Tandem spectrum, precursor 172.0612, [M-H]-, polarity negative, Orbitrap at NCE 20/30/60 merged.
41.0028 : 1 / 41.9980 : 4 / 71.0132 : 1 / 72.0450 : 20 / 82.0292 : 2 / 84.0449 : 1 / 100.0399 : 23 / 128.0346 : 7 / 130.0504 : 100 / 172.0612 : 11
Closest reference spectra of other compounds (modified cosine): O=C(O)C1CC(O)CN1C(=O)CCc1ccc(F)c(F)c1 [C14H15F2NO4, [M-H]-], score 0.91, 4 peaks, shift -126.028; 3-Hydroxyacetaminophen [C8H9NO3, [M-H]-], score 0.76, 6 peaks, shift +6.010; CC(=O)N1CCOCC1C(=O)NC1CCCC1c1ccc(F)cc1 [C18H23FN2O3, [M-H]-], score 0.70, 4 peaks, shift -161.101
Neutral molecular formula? C7H11NO4
Predicted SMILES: CC(=O)N1CC(O)CC1C(=O)O
Compound: Oxaceprol
